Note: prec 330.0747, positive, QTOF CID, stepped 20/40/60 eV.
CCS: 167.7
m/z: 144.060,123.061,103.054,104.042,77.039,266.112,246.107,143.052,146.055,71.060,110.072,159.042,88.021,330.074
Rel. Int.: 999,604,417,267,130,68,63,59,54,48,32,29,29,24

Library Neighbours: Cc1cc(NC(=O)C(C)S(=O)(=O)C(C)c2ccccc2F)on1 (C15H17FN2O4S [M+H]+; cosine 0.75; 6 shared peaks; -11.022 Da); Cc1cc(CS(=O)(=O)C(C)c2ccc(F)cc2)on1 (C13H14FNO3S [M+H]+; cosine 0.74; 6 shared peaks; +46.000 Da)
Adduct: [M+H]+
Candidate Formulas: C13H16FN3O2S2 (+1.9 ppm), C10H9F2N7O4 (-3.0 ppm), C16H15N3OS2 (+5.4 ppm); 79 CHNOPSFCl formulas within 10 ppm
Formula: C13H16FN3O2S2
Smiles: CC(c1ccccc1F)S(=O)(=O)Cc1nsc(N(C)C)n1
Name: 3-{[1-(2-fluorophenyl)ethanesulfonyl]methyl}-N,N-dimethyl-1,2,4-thiadiazol-5-amine
